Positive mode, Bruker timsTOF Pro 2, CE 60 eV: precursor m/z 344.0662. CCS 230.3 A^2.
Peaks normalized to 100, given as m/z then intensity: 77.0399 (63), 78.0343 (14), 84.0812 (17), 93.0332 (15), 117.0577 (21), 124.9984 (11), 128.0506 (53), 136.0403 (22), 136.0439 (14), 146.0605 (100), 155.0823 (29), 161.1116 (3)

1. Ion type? [M+H]+
2. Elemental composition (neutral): C14H12F3N3O2S
3. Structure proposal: NC(=O)C1CCCN1C(=O)c1cccc2sc(C(F)(F)F)nc12
